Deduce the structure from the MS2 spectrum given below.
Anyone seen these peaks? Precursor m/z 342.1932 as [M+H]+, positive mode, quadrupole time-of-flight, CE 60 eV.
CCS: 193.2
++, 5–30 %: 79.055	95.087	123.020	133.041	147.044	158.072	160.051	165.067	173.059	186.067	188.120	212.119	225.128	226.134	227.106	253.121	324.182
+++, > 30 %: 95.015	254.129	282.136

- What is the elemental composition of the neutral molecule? C18H23N5O2
- Substructures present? amide, pyrazole
- Chemical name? N-(5-{bicyclo[2.2.1]heptan-2-yl}-1H-pyrazol-3-yl)-6-oxo-1-propyl-1,6-dihydropyridazine-3-carboxamide
- Compound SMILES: CCCn1nc(C(=O)Nc2cc(C3CC4CCC3C4)[nH]n2)ccc1=O
